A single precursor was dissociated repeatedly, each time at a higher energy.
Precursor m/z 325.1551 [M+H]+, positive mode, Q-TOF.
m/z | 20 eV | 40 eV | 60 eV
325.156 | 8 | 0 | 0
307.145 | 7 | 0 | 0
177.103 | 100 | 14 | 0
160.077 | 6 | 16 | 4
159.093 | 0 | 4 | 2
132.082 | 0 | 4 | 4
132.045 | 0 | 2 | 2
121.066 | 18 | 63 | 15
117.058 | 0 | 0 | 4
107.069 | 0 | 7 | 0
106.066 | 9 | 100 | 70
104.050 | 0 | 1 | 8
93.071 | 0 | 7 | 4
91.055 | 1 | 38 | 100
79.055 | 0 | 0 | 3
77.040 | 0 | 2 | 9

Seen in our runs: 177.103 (C10H13N2O+) tops the low-energy scan, 91.055 (C7H7+) tops the high-energy scan.
fragments: 177.103 C10H13N2O+; 160.077 C10H10NO+; 121.066 C8H9O+; 106.066 C7H8N+; 91.055 C7H7+
formula: C19H20N2O3
smiles: COc1ccccc1CC(=O)NC1CCN(c2ccccc2)C1=O
name: 2-(2-methoxyphenyl)-N-(2-oxo-1-phenylpyrrolidin-3-yl)acetamide
